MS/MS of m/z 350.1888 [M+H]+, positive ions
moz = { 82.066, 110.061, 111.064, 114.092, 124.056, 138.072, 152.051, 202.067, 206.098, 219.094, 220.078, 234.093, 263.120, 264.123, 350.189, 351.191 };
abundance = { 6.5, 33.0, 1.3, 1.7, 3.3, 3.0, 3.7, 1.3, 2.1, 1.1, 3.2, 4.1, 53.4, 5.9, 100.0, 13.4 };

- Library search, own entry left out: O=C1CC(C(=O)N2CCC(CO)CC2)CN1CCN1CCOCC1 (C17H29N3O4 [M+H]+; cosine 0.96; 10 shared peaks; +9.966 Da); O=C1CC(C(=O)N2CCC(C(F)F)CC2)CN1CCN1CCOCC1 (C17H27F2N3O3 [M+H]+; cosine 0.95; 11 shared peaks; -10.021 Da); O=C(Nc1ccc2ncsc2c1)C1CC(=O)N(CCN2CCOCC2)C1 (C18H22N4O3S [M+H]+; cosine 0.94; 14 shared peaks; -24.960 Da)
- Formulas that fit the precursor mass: C18H24FN3O3 (+3.9 ppm), C26H23N (-4.4 ppm), C16H26F3N3S (+4.5 ppm), C10H23F4N7O2 (-9.8 ppm); 40 CHNOPSFCl formulas within 10 ppm
- Chemical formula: C18H24FN3O3
- Formula, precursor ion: C18H25FN3O3+
- Assign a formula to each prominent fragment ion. 263.120 C14H16FN2O2+; 234.093 C13H13FNO2+; 152.051 C8H7FNO+; 124.056 C7H7FN+; 82.066 C5H8N+
- What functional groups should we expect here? amide, lactam, tertiary amine, benzene ring, morpholine, aryl fluoride
- Inferred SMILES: CN(C(=O)C1CC(=O)N(CCN2CCOCC2)C1)c1ccc(F)cc1
- Instrument: Bruker timsTOF Pro 2
- Which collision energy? stepped 20/40/60 eV
